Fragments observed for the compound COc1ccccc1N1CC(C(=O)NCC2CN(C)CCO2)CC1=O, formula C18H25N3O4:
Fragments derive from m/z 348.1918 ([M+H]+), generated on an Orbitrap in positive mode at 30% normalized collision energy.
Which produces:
LARGE | 136.076 [C8H10NO+]	213.123 [C10H17N2O3+]
MEDIUM | 100.075 [C5H10NO+]	114.091 [C6H12NO+]	348.192 [C18H26N3O4+]
SMALL | 112.076 [C6H10NO+]
